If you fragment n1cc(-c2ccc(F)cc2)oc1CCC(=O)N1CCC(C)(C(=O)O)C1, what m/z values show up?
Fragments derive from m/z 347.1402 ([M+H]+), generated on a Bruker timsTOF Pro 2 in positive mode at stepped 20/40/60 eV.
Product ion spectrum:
m/z  Intensität  Zuordnung
218.0623  1000  C12H9FNO2+
347.1403  717  C18H20FN2O4+
176.0519  710  C10H7FNO+
121.0458  681
101.0394  52
135.0618  52
190.0671  51  C11H9FNO+
123.0247  45
CCS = 185.3
